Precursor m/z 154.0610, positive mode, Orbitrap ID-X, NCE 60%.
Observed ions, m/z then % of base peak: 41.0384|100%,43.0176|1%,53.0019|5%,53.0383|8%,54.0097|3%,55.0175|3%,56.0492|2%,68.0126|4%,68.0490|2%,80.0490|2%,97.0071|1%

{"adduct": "[M+H]+", "precursor_ion": "C6H8N3O2+", "formula": "C6H7N3O2", "smiles": "C=CCn1cc(C(=O)O)nn1"}
